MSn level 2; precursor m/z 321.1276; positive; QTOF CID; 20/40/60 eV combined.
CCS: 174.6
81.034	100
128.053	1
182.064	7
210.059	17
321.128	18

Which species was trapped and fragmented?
[M+H]+
Which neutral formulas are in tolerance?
C9H20N8OS2 (+0.5 ppm), C16H20N2O3S (+2.7 ppm), C15H22ClFO4 (+3.9 ppm), C10H22F2N2O5S (-4.5 ppm), C21H20OS (-9.9 ppm); 56 CHNOPSFCl formulas within 10 ppm
Which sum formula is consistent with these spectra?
C16H20N2O3S
Molecular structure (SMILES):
CN(Cc1ccco1)C(=O)CSCc1noc2c1CCCC2
